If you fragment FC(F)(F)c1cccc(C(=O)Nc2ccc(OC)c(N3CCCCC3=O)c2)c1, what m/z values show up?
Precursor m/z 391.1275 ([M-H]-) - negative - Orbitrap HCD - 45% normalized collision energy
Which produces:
145.026 : 27 <C7H4F3->; 231.076 : 366 <C12H11N2O3->; 293.053 : 118; 303.074 : 31; 305.053 : 36; 320.040 : 191; 320.079 : 51 <C16H11F3N2O2->; 347.064 : 77; 348.108 : 21 <C18H15F3N2O2->; 375.095 : 22 <C19H14F3N2O3->; 376.103 : 999 <C19H15F3N2O3->
